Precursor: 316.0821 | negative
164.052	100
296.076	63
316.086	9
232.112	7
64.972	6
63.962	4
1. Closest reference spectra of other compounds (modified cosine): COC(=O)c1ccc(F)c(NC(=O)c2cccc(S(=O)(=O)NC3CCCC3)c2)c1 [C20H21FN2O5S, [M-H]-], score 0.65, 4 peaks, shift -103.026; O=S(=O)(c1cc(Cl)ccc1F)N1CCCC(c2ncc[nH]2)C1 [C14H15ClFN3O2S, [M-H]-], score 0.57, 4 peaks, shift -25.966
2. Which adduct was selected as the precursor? [M-H]-
3. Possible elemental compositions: C14H17F2NO3S (-1.1 ppm), C11H24ClNO3S2 (+2.4 ppm), C11H19Cl2F2N3O (+6.5 ppm); 57 CHNOPSFCl formulas within 10 ppm
4. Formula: C14H17F2NO3S
5. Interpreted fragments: 296.076 C14H15FNO3S-; 164.052 C9H7FNO-; 64.972 HO2S-
6. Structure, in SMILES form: O=C(CCc1cc(F)ccc1F)NCC1CCS(=O)(=O)C1
7. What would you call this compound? 3-(2,5-difluorophenyl)-N-[(1,1-dioxo-1lambda6-thiolan-3-yl)methyl]propanamide
8. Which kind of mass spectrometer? Bruker timsTOF Pro 2
9. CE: 20 eV
10. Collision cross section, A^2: 170.7
